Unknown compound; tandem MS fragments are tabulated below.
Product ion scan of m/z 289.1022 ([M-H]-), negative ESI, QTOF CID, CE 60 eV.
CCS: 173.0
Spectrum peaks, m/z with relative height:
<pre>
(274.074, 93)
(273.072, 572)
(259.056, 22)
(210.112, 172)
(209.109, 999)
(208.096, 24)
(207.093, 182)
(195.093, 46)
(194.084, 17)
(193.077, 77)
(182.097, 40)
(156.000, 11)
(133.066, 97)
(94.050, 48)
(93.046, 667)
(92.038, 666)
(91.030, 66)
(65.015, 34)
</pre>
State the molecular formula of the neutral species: C15H18N2O2S
Assigned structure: c1cc(C(C)(C)C)ccc1S(=O)(=O)Nc1ccncc1
